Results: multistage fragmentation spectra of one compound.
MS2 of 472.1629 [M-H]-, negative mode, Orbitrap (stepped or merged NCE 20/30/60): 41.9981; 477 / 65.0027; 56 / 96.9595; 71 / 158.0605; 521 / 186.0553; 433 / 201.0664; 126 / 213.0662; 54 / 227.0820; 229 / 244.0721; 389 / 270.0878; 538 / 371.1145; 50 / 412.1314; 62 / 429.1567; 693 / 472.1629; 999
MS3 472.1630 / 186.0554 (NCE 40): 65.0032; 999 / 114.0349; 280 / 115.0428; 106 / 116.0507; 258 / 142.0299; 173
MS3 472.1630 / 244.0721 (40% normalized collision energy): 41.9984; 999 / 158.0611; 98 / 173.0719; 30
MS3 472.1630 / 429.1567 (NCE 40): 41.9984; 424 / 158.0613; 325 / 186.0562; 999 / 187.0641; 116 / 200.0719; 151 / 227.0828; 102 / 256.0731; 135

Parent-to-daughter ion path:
C25H22N5O5-, minus C14H14N4O3 gives C11H8NO2-
C25H22N5O5-, minus C13H12N2O2 gives C12H10N3O3-
C25H22N5O5-, minus CHNO gives C24H21N4O4-
Q: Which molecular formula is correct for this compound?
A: C25H23N5O5
Q: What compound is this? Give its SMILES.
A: Cc1cc(-c2cc(C(=O)NCc3cccc(C4(C)NC(=O)NC4=O)c3)c3c(C)noc3n2)c(C)o1
